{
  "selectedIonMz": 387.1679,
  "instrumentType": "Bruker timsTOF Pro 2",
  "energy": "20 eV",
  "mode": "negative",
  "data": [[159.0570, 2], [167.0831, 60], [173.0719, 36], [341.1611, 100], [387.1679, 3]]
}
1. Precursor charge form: [M+HCOO]-
2. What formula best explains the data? C18H22N4O3
3. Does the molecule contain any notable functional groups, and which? amide, benzene ring, piperidine, pyrimidine
4. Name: 2-{1-[2-(8-methyl-4-oxo-3,4-dihydroquinazolin-3-yl)acetyl]piperidin-2-yl}acetamide
5. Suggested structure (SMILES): Cc1cccc2c(=O)n(CC(=O)N3CCCCC3CC(N)=O)cnc12
